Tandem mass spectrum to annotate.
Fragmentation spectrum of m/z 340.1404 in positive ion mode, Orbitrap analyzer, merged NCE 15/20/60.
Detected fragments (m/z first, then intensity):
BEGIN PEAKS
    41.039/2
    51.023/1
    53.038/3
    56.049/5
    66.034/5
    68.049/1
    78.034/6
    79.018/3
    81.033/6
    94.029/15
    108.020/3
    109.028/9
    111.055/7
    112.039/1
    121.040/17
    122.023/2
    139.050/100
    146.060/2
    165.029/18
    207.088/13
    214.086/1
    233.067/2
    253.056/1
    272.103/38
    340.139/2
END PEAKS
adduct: [M+H]+
formula: C17H17N5O3
groups: amide, urea, benzene ring, furan, pyrazole
smiles: Cc1ccc(NC(=O)NNC(=O)c2ccc(Cn3cccn3)o2)cc1
